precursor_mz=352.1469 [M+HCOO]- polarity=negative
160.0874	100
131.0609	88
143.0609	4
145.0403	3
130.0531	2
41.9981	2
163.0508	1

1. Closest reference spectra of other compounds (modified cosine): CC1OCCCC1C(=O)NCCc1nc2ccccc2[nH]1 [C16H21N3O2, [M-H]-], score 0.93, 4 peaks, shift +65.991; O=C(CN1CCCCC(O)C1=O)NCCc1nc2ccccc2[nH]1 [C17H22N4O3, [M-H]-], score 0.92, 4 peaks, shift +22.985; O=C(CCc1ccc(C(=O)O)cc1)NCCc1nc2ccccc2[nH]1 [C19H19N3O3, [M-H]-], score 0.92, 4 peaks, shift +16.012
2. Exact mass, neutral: 307.1496
3. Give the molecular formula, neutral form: C16H19F2N3O
4. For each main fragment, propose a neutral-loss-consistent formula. 160.0874 C9H10N3-; 143.0609 C9H7N2-; 131.0609 C8H7N2-
5. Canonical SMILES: O=C(NCCc1nc2ccccc2[nH]1)C1CCCC(F)(F)C1
6. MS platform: Orbitrap ID-X
7. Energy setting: 60% (normalized)
